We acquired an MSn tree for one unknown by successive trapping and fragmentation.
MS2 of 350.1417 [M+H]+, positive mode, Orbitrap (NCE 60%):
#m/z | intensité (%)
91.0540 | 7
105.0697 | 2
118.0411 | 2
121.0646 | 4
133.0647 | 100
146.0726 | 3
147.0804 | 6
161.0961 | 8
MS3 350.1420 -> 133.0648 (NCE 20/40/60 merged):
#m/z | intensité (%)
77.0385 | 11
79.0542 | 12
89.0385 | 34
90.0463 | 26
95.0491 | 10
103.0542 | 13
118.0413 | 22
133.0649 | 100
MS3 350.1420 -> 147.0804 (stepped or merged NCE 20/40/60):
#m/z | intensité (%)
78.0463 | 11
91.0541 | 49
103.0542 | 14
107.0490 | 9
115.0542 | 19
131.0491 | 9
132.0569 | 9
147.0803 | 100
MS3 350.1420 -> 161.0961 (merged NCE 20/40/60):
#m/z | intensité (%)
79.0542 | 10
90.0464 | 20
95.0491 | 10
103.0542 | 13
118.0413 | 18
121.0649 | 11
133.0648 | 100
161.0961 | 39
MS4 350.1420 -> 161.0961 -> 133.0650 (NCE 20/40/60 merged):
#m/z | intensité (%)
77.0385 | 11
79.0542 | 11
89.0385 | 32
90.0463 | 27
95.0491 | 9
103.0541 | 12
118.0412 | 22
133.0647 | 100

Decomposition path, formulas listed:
C18H24NO4S+ -(C9H15NO3S)-> C9H9O+
C18H24NO4S+ -(C8H13NO3S)-> C10H11O+
C18H24NO4S+ -(C7H11NO3S)-> C11H13O+ -(C2H4)-> C9H9O+
1. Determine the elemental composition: C18H23NO4S
2. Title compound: rac-(3aR,6aR)-5-[1-(4-methoxyphenyl)cyclobutanecarbonyl]-hexahydro-2H-1lambda6-thieno[2,3-c]pyrrole-1,1-dione
3. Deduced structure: COc1ccc(C2(C(=O)N3CC4CCS(=O)(=O)C4C3)CCC2)cc1
